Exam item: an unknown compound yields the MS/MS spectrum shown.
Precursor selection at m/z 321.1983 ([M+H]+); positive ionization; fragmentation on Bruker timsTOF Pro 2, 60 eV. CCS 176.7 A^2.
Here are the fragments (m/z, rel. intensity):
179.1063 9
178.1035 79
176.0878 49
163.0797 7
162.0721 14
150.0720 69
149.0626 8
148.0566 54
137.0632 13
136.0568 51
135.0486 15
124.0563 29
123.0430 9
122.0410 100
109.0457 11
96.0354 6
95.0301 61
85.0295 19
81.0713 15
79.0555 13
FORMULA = C18H25FN2O2
SMILES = O=C(CCC1CCCO1)NC1CCCN(c2cccc(F)c2)C1
